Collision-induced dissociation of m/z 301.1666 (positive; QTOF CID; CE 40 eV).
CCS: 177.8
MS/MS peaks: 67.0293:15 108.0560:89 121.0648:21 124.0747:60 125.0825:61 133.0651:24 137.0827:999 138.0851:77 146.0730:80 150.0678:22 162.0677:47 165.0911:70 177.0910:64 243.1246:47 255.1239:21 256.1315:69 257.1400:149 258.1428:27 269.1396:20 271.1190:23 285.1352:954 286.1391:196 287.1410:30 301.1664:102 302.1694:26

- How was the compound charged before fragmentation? [M+H]+
- Fragmentation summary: 285.1352 C15H17N4O2+; 257.1400 C14H17N4O+; 137.0827 C6H9N4+
- Annotation, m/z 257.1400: C14H17N4O+
- Which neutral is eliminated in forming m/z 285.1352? CH4
- Molecular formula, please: C16H20N4O2
- IHD? 9
- Structural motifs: methoxy, aniline nitrogen, benzene ring, pyrimidine
- Candidate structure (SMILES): COc1cc2c(cc1OC)CN(c1cc(C)nc(N)n1)CC2
- Identify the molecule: 4-(6,7-dimethoxy-1,2,3,4-tetrahydroisoquinolin-2-yl)-6-methylpyrimidin-2-amine
